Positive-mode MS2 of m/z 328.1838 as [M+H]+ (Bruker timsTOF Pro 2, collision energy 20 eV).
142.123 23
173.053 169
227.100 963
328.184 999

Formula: C16H23F2N3O2
Rdbe: 6
Smiles: CC1CN(C2CCN(c3ccc(OC(F)F)cn3)CC2)CCO1
Name: 4-{1-[5-(difluoromethoxy)pyridin-2-yl]piperidin-4-yl}-2-methylmorpholine
